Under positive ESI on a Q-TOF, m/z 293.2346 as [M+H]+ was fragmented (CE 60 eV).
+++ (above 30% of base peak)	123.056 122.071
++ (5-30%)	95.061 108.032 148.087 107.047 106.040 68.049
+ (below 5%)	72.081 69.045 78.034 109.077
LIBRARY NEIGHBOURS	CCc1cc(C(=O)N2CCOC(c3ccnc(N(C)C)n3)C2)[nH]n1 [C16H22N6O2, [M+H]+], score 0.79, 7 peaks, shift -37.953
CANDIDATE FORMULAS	C15H33ClN2O (-2.8 ppm), C16H28N4O (+3.5 ppm), C15H32O5 (+8.0 ppm), C9H25FN10 (+8.7 ppm); 7 CHNOPSFCl formulas within 10 ppm
FORMULA	C16H28N4O
SMILES	CCc1c(C(=O)NC2CN(C(C)C)C2)cnn1CC(C)C
